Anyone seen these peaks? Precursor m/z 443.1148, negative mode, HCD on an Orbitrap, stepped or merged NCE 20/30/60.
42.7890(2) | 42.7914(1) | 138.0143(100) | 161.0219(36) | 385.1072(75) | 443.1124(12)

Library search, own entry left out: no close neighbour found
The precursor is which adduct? [M-H]-
If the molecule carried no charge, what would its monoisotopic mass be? 444.1218
Which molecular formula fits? C21H23F3O5S
Key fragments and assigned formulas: 385.1072 C19H20F3O3S-; 161.0219 C7H4F3O-; 138.0143 C7H6OS-
Any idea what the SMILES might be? CCOC(COc1ccc(C(F)(F)F)cc1)CSc1ccc(OCC(=O)O)c(C)c1
Which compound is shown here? Seladelpar
